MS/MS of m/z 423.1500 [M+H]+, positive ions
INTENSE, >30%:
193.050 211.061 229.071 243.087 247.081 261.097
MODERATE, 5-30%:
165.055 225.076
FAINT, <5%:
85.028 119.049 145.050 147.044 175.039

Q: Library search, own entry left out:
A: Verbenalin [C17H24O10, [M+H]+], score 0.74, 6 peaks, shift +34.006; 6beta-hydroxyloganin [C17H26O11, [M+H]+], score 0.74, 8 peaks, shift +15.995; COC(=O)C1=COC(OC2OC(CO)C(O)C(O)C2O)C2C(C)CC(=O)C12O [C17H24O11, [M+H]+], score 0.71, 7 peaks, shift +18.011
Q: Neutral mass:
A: 422.1424
Q: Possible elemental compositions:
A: C17H26O12 (+0.7 ppm), C19H23FN4O4S (+0.8 ppm), C15H28ClN6O2PS (+1.6 ppm), C14H33Cl2N4O2PS (-2.8 ppm); 103 CHNOPSFCl formulas within 5 ppm
Q: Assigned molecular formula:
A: C17H26O12
Q: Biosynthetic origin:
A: Terpenoids; Monoterpenoids; Iridoids monoterpenoids
Q: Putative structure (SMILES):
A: COC(=O)C1=COC(OC2OC(CO)C(O)C(O)C2O)C2C(CO)C(O)C(O)C12
Q: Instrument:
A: Orbitrap ID-X
Q: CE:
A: 20% (normalized)
